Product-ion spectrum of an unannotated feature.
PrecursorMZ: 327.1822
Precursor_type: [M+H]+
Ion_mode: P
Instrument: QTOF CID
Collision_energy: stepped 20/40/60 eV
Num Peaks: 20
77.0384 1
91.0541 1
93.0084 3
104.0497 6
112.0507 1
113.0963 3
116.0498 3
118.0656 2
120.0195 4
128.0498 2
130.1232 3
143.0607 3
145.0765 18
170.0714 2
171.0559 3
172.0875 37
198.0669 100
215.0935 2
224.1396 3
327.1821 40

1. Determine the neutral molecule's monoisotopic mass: 326.1743
2. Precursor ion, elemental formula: C18H23N4O2+
3. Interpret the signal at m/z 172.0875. C10H10N3+
4. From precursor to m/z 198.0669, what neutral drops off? C7H15NO
5. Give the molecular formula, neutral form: C18H22N4O2
6. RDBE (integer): 10
7. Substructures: urea; benzene ring; pyrimidine
8. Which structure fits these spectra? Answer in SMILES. c1ccccc1-c1ncc(NC(=O)NC(C)C2CCOCC2)cn1
